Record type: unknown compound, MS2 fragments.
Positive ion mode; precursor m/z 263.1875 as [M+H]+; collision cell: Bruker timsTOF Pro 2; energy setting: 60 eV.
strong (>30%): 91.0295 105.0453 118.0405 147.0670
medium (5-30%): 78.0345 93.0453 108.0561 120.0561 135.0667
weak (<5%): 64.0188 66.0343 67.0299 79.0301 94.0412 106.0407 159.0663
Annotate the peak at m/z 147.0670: C7H7N4+
Elemental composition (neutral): C14H22N4O
Unsaturation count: 6
Connectivity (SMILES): CC(C)(C)CN(CCCO)c1nc(C)cc(C#N)n1
